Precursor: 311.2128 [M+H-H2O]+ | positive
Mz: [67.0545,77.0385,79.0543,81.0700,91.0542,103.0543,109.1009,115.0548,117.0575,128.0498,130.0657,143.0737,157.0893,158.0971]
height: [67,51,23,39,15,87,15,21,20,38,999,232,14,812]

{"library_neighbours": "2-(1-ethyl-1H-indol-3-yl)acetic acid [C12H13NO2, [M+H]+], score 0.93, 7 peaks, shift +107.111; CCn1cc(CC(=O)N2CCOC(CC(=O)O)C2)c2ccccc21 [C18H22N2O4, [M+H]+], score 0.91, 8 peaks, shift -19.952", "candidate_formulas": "C20H28N2O2 (+3.1 ppm), C15H28F4N2O (+7.0 ppm), C17H32N2O2S (-7.2 ppm); 19 CHNOPSFCl formulas within 10 ppm", "formula": "C20H28N2O2", "fragments": "158.0971 C11H12N+, 143.0737 C10H9N+, 130.0657 C9H8N+", "smiles": "CCn1cc(CC(=O)NCC(C)(O)C2CCCC2)c2ccccc21", "instrument": "Bruker timsTOF Pro 2", "collision_energy": "60 eV", "ccs": "179.8"}
